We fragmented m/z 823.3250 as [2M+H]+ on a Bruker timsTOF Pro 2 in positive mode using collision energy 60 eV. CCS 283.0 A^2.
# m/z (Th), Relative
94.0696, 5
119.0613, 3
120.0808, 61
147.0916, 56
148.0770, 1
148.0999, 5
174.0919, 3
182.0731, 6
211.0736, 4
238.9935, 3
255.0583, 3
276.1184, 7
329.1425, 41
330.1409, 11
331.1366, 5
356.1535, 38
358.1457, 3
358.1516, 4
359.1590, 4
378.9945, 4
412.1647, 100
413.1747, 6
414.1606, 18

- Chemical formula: C20H22ClN7O
- Peak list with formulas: 412.1647 C20H23ClN7O+; 147.0916 C9H11N2+; 120.0808 C8H10N+
- What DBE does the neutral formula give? 13
- Give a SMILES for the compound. C1CN(c2ccc3nnnn3n2)CCC1C(=O)N1CCCc2ccc(Cl)c(C)c21
